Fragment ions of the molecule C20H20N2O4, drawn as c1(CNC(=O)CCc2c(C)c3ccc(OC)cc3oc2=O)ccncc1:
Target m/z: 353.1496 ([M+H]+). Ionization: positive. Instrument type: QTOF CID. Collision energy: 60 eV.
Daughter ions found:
ms2 = {91.055: 14, 107.061: 7, 108.069: 7, 115.055: 13, 116.062: 11, 117.070: 4, 127.055: 8, 128.062: 8, 132.058: 20, 144.058: 12, 147.081: 12, 160.053: 20, 174.068: 4, 175.076: 67, 203.071: 100, 217.087: 7}
Collision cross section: 183.8
